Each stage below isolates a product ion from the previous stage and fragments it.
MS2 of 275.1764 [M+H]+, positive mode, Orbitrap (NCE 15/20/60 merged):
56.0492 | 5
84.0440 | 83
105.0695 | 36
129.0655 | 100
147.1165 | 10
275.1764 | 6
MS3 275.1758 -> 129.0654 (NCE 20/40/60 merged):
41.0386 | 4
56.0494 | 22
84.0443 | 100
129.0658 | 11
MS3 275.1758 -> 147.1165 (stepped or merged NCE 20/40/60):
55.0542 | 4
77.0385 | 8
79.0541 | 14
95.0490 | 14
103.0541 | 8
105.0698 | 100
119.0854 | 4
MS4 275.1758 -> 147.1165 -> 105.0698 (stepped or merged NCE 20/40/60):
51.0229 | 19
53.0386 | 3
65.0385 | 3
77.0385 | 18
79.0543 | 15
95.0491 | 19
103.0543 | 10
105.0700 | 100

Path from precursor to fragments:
C16H23N2O2+ -(C11H14)-> C5H9N2O2+
C16H23N2O2+ -(C5H8N2O2)-> C11H15+ -(C3H6)-> C8H9+
What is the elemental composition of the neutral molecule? C16H22N2O2
Write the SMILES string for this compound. Cc1ccccc1CC(C)(C)NC(=O)C1CCC(=O)N1
